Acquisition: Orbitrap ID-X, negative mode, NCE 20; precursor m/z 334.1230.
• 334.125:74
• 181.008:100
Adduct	[M-H]-
Neutral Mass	335.1304
Candidate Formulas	C16H21N3O3S (-0.3 ppm), C9H21N9OS2 (-2.3 ppm), C10H24Cl2FN5O2 (+3.5 ppm), C17H22NO4P (+4.9 ppm); 31 CHNOPSFCl formulas within 5 ppm
Formula	C16H21N3O3S
Fragments	181.008 C7H5N2O2S-
Smiles	O=C(NC1CCCCC1CC)NS(=O)(=O)c1cccc(C#N)c1
